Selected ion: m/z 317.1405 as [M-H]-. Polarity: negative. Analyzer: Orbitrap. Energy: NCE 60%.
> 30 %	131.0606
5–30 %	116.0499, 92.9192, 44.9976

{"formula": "C19H18N4O", "groups": "urea; benzene ring; indole", "smiles": "c1ccc2c(NC(=O)NCCn3ccc4ccccc43)c[nH]c2c1"}
